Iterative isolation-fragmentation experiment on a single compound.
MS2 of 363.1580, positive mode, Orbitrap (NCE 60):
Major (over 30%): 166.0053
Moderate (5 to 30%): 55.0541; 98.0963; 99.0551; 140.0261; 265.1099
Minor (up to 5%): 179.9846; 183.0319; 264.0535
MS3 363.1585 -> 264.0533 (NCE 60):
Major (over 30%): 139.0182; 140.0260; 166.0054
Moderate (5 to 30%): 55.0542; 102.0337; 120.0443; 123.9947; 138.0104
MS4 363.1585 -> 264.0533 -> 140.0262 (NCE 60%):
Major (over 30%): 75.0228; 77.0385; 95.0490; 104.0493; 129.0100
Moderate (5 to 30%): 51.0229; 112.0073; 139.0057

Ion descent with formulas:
C18H24ClN4O2+ -(C6H13N)-> C12H11ClN3O2+ -(C5H4N2O2)-> C7H7ClN+
- Which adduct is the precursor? [M+H]+
- Give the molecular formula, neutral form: C18H23ClN4O2
- Best-matching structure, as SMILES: CCc1nnc(CNc2ccc(C(=O)N3CCCCC3C)c(Cl)c2)o1
